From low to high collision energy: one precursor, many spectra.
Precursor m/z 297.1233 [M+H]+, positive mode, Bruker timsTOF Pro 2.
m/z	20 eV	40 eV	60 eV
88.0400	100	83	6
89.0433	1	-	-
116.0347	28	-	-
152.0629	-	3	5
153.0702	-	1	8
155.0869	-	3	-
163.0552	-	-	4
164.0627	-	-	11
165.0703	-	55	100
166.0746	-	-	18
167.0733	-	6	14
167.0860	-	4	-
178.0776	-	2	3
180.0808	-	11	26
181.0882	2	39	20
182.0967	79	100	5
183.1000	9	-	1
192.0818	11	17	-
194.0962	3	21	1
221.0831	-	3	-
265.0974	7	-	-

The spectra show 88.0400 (C3H6NO2+) as the strongest signal at low energy, with 165.0703 (C13H9+) taking its place at high energy.
Q: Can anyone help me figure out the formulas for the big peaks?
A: 194.0962 C14H12N+; 192.0818 C14H10N+; 182.0967 C13H12N+; 180.0808 C13H10N+; 167.0733 C12H9N+; 165.0703 C13H9+; 164.0627 C13H8+; 116.0347 C4H6NO3+
Q: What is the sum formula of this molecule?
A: C17H16N2O3
Q: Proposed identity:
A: methyl N-{[(9H-fluoren-2-yl)carbamoyl]methyl}carbamate
Q: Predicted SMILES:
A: C(=O)(NCC(=O)Nc1ccc2c(c1)Cc1ccccc1-2)OC
